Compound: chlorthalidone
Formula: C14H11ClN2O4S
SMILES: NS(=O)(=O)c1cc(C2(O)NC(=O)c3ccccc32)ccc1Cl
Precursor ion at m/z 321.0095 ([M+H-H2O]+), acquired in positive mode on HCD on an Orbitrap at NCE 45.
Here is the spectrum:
130.0291 (6), 176.0499 (5), 177.0576 (77), 185.0157 (4), 194.0601 (4), 204.0452 (3), 205.0521 (4), 212.0266 (26), 222.0554 (4), 230.0372 (24), 240.0215 (100), 241.0284 (11), 275.9890 (3), 303.9834 (15), 321.0101 (10)
